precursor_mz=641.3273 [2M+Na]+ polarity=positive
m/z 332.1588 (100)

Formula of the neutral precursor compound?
C15H23N3O4
Identify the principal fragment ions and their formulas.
332.1588 C15H23N3NaO4+
Ring/double-bond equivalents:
6
Instrument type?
Bruker timsTOF Pro 2
CE:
20 eV
CCS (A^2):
238.8
